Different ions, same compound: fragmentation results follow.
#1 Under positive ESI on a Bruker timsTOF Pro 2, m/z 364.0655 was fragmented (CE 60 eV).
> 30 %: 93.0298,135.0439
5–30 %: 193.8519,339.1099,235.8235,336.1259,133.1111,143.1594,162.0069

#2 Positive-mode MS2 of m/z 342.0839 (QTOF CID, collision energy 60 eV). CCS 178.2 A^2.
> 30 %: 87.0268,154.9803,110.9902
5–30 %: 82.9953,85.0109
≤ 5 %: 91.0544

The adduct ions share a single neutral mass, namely 341.0763 from 364.0655 as [M+Na]+; 341.0766 from 342.0839 as [M+H]+.
{"formula": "C15H19NO4S2", "fragments": "from the [M+Na]+ precursor, 135.0439 C8H7O2+, 93.0298 C4H6NaO+", "smiles": "O=C(O)c1ccc(C(=O)N(CC2CCCO2)C2CCSC2)s1"}
